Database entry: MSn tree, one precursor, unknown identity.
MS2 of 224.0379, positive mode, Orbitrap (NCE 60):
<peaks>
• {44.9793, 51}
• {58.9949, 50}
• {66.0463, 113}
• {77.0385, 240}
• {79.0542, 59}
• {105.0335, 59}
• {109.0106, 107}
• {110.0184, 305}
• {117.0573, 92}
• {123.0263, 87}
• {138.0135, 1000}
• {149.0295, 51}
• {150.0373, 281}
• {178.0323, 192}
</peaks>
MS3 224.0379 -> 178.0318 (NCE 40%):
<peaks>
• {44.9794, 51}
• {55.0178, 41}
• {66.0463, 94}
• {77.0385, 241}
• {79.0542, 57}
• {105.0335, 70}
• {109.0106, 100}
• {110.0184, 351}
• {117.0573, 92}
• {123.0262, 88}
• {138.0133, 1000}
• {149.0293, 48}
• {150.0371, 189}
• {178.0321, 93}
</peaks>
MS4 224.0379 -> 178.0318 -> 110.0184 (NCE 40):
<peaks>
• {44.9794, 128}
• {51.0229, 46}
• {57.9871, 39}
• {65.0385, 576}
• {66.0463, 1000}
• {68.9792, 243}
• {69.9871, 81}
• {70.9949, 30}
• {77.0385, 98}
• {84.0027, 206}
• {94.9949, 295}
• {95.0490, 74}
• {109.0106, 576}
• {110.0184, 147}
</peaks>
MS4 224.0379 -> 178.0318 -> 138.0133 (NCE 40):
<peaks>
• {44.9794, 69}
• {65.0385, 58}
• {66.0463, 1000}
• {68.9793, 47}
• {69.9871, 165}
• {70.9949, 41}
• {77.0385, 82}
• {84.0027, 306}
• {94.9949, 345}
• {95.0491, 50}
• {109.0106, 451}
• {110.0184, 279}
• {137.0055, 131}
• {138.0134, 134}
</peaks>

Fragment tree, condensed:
C10H10NO3S+ -(CH2O2)-> C9H8NOS+ -(C2H2N)-> C7H6OS+
Question: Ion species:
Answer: [M+H]+
Question: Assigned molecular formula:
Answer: C10H9NO3S
Question: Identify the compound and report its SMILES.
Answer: Cc1sc(CC(=O)O)nc1-c1ccco1
